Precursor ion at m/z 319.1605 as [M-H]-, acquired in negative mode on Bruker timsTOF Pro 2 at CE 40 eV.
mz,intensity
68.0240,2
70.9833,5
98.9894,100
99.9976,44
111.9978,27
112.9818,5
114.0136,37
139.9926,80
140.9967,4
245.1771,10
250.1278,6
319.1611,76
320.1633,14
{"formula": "C16H24N4OS", "smiles": "CC(NC(=O)CSc1nnc[nH]1)C12CC3CC(CC(C3)C1)C2"}
